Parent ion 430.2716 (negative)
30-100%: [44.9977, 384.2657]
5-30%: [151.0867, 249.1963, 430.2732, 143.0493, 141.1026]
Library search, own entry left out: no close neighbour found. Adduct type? [M+HCOO]-. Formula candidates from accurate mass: C15H37ClFN7O (+0.5 ppm), C23H35N3O2 (+1.2 ppm), C20H36FN3O3 (-1.7 ppm); 14 CHNOPSFCl formulas within 5 ppm. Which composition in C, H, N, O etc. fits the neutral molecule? C23H35N3O2. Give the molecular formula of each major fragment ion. 384.2657 C23H34N3O2-; 249.1963 C15H25N2O-. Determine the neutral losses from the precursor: CH2O2 (formic acid from the adduct) to 384.2657. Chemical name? N-[2-(CYCLOHEX-1-EN-1-YL)ETHYL]-2-[1-(3,4,5-TRIMETHYL-1H-PYRROLE-2-CARBONYL)PIPERIDIN-4-YL]ACETAMIDE. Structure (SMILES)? Cc1[nH]c(C(=O)N2CCC(CC(=O)NCCC3=CCCCC3)CC2)c(C)c1C. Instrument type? Orbitrap ID-X. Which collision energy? stepped or merged NCE 15/20/60.
